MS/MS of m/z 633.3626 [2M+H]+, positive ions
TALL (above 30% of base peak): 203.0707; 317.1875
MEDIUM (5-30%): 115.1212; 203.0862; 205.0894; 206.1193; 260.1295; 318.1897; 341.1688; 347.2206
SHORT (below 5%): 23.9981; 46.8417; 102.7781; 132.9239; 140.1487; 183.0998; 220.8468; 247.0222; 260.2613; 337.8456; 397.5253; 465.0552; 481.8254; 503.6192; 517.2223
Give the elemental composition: C18H24N2O3. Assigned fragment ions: 317.1875 C18H25N2O3+, 260.1295 C15H18NO3+, 203.0707 C12H11O3+. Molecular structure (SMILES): CC1CN(C(=O)C2CC2c2ccc3c(c2)OCCO3)CC(C)N1. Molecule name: 1-[2-(2,3-dihydro-1,4-benzodioxin-6-yl)cyclopropanecarbonyl]-3,5-dimethylpiperazine. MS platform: Bruker timsTOF Pro 2. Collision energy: 40 eV. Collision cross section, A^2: 253.8.
